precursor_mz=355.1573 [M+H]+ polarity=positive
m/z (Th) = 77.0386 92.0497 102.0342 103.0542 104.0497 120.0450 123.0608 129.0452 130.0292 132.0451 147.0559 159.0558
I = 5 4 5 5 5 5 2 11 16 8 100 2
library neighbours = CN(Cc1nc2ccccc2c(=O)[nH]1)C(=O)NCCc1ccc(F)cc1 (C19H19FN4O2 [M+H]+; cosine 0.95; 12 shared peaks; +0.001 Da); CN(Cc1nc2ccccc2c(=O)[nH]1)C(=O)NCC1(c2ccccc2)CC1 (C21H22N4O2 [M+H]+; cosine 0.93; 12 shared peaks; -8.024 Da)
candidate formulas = C19H19FN4O2 (+2.3 ppm), C19H27FOS2 (+3.6 ppm), C11H24ClFN8S (-4.8 ppm), C14H28ClN2O4P (+7.1 ppm); 69 CHNOPSFCl formulas within 10 ppm
formula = C19H19FN4O2
diagnostic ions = 77.0386 = phenyl
groups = urea; benzene ring; pyrimidine; aryl fluoride
smiles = CN(Cc1nc2ccccc2c(=O)[nH]1)C(=O)NCCc1ccccc1F
name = 1-[2-(2-fluorophenyl)ethyl]-3-methyl-3-[(4-oxo-3,4-dihydroquinazolin-2-yl)methyl]urea
instrument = Bruker timsTOF Pro 2
collision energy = 60 eV
ccs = 180.1
